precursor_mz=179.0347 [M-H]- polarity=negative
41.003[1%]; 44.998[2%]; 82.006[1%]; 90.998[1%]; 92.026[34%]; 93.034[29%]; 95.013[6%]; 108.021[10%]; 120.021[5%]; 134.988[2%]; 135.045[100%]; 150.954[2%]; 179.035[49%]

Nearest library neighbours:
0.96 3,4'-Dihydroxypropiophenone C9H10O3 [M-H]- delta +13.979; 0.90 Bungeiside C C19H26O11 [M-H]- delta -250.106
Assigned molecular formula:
C9H8O4
Main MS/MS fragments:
135.045 C8H7O2-; 93.034 C6H5O-; 92.026 C6H4O-
What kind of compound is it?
Carbonyl compounds
Identify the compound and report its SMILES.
CC(=O)c1ccc(O)c(C(=O)O)c1
Known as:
5-Acetylsalicylic acid
Instrument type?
Orbitrap ID-X
Collision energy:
stepped or merged NCE 20/30/60
